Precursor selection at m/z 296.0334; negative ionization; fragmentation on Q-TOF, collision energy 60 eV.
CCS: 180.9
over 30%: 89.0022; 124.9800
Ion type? [M-H]-
Formulas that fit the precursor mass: C9H8ClF4N5 (+0.8 ppm), C13H12ClNO5 (+0.9 ppm), C9H13F2N3O2S2 (-3.5 ppm), C15H11N3S2 (+4.2 ppm), C13H13FNO2PS (+6.1 ppm); 59 CHNOPSFCl formulas within 10 ppm
Write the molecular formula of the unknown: C13H12ClNO5
Assign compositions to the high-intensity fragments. 124.9800 C6H2ClO-; 89.0022 C6HO-
What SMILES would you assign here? Clc1cc(C(=O)N2CCC(C(=O)O)C2)cc2c1OCO2
